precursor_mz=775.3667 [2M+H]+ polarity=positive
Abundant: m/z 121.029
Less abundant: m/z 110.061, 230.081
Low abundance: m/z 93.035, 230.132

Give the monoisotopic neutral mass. 387.1794. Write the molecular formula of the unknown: C20H25N3O5. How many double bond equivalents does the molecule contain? 10. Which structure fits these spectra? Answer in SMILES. COC(=O)N1CCC(NC(=O)c2ccc(OCc3c(C)noc3C)cc2)CC1. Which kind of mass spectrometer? Bruker timsTOF Pro 2. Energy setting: 60 eV. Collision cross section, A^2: 273.8.
